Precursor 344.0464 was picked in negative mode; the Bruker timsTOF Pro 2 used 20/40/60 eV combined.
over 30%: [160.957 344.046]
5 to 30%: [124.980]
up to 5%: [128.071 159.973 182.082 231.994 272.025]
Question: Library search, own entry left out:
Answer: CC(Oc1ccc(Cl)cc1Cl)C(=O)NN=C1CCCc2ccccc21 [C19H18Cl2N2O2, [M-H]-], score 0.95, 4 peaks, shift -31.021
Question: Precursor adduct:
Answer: [M-H]-
Question: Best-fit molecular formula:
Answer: C15H17Cl2NO4
Question: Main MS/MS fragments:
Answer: 160.957 C6H3Cl2O-, 124.980 C6H2ClO-
Question: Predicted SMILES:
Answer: CC(Oc1ccc(Cl)cc1Cl)C(=O)NC1CCCC1C(=O)O
Question: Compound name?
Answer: (1RS,2SR)-2-[(2S)-2-(2,4-dichlorophenoxy)propanamido]cyclopentane-1-carboxylic acid
